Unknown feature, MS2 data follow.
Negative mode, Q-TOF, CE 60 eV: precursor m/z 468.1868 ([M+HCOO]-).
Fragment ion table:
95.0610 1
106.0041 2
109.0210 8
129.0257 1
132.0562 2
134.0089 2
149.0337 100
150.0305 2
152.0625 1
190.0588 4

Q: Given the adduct [M+HCOO]-, what is the neutral mass? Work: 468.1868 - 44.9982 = 423.1886 Da.
Taking C20H24F3N5O2 from the 117 candidates at 10 ppm (+0.9 ppm error, RDBE 10).
Identify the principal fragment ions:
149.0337 C5H4F3N2-, loss of C16H21N3O4
109.0210 C5H2FN2-, loss of C16H23F2N3O4
It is 1-(1-benzoylpiperidin-3-yl)-3-methyl-3-{[1-methyl-3-(trifluoromethyl)-1H-pyrazol-4-yl]methyl}urea, C20H24F3N5O2; SMILES string Cn1cc(CN(C)C(=O)NC2CCCN(C(=O)c3ccccc3)C2)c(C(F)(F)F)n1.
Spatial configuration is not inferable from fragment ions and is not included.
